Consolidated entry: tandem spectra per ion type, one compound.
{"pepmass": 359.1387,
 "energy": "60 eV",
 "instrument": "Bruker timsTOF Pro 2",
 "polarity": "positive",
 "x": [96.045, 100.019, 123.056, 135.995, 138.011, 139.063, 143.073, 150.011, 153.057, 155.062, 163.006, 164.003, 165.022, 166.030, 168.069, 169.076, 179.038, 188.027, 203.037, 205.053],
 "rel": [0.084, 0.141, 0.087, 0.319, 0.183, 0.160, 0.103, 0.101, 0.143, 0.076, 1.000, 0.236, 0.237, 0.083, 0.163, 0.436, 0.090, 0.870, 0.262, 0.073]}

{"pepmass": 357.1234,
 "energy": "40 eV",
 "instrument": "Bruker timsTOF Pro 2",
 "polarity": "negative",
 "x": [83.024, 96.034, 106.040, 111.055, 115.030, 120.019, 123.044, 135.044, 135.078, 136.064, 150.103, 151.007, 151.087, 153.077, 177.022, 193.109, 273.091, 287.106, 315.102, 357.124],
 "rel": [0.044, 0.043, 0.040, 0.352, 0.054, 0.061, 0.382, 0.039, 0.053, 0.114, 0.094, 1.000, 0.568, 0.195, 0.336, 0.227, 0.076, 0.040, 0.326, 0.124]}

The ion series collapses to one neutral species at 358.1314 from 359.1387 as [M+H]+; 358.1307 from 357.1234 as [M-H]-.
formula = C17H19ClN6O
fragments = from the [M-H]- precursor, 315.102 C16H16ClN4O-, 193.109 C9H13N4O-, 177.022 C9H6ClN2-, 151.007 C7H4ClN2-, 111.055 C5H7N2O-
name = 2-(3-{[(2-amino-6-oxo-1,6-dihydropyrimidin-4-yl)methyl](methyl)amino}pyrrolidin-1-yl)-4-chlorobenzonitrile
smiles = C(c1cc(=O)[nH]c(N)n1)N(C)C1CCN(c2cc(Cl)ccc2C#N)C1
